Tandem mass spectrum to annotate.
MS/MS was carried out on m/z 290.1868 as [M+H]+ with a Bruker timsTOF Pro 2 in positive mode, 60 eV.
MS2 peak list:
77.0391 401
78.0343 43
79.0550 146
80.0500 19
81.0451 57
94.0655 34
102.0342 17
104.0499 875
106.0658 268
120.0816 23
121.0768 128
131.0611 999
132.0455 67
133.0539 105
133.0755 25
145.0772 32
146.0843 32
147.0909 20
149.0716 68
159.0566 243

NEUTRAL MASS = 289.1790
PRECURSOR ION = C16H24N3O2+
FRAGMENTS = 159.0566 C9H7N2O+, 131.0611 C8H7N2+, 106.0658 C7H8N+, 104.0499 C7H6N+, 79.0550 C6H7+
FORMULA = C16H23N3O2
RDBE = 7
GROUPS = amide; alcohol; pyridine; imidazole
SMILES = Cc1c(C(=O)NC(CO)CC(C)(C)C)ccc2cncn12
